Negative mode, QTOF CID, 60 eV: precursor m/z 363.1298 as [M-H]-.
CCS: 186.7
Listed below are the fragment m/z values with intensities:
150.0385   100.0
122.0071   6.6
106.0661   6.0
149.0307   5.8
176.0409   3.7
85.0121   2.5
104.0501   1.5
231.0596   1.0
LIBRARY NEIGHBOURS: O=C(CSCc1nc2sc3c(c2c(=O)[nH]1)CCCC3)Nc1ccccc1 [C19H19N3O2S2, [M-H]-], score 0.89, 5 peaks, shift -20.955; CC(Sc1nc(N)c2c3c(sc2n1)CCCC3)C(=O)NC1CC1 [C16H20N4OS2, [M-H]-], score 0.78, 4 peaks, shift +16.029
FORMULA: C17H21FN4O2S
PRECURSOR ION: C17H20FN4O2S-
SMILES: C(#N)c1c(NC(=O)CCN2CC(F)CC2C(N)=O)sc2c1CCCC2
